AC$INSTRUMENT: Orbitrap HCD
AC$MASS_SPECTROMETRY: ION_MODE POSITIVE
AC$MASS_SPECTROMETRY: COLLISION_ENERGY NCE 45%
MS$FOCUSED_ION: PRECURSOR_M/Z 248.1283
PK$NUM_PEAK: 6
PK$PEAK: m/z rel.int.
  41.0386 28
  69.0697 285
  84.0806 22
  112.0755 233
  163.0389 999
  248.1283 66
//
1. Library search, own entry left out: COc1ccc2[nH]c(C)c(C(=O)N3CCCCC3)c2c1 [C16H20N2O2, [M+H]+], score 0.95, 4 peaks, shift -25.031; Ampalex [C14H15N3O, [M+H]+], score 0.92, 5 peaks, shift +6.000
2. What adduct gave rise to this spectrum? [M+H]+
3. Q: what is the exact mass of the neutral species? 247.1208
4. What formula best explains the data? C14H17NO3
5. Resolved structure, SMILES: O=C(c1ccc2c(c1)OCCO2)N1CCCCC1
